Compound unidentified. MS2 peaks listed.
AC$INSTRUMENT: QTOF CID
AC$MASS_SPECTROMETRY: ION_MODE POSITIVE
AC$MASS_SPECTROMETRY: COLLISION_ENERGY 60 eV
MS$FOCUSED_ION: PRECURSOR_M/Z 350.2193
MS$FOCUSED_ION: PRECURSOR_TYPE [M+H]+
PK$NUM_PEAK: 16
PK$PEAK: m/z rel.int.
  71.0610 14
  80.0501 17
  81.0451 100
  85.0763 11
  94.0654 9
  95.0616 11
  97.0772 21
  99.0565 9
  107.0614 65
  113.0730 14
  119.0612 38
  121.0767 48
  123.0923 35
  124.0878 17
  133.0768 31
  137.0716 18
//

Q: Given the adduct [M+H]+, what is the neutral mass? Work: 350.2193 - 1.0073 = 349.2120 Da.
Accurate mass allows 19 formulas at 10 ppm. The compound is C17H27N5O3 (+1.8 ppm, 7 rings plus double bonds).
Candidate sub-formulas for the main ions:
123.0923 C7H11N2+, loss of C10H17N3O3
121.0767 C7H9N2+, loss of C10H19N3O3
119.0612 C7H7N2+, loss of C10H21N3O3
107.0614 C6H7N2+, loss of C11H21N3O3
81.0451 C4H5N2+, loss of C13H23N3O3
Substructures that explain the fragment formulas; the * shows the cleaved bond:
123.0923 *C(*)c1cnn(C(C)C)c1
121.0767 *C(*)c1cnn(C(C)C)c1
119.0612 *C(*)c1cnn(C(C)C)c1
107.0614 *c1cnn(C(C)C)c1
It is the C17H27N5O3 compound drawn as C(=O)(CN1CC(CO)C(c2cnn(C(C)C)c2)C1)N1CCNC(=O)C1.
Stereochemical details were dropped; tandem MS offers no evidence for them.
